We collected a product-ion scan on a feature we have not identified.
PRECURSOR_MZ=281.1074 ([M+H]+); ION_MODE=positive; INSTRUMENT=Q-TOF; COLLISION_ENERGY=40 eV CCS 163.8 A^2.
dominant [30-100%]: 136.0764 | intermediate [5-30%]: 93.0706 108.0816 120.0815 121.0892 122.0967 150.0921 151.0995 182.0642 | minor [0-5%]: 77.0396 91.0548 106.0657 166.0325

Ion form [M+H]+; neutral M computed as 281.1074 - 1.0073 = 280.1001.
Mass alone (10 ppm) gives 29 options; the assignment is C12H16N4O2S, error +2.6 ppm, RDBE 7.
Working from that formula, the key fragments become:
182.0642 C9H12NOS+, loss of C3H5N3O
150.0921 C9H12NO+, loss of C3H5N3OS
136.0764 C8H10NO+, loss of C4H7N3OS
122.0967 C8H12N+, loss of C4H5N3O2S
121.0892 C8H11N+, loss of C4H6N3O2S
120.0815 C8H10N+, loss of C4H7N3O2S
108.0816 C7H10N+, loss of C5H7N3O2S
Which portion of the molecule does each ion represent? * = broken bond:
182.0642 *SCc1ncc(C)c(OC)c1C
150.0921 *Cc1ncc(C)c(OC)c1C
136.0764 *c1ncc(C)c(OC)c1C
122.0967 *Cc1ncc(C)c(*)c1C
The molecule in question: 3-{[(4-methoxy-3,5-dimethylpyridin-2-yl)methyl]sulfanyl}-4-methyl-4,5-dihydro-1H-1,2,4-triazol-5-one (C12H16N4O2S), SMILES COc1c(C)cnc(CSc2n[nH]c(=O)n2C)c1C.
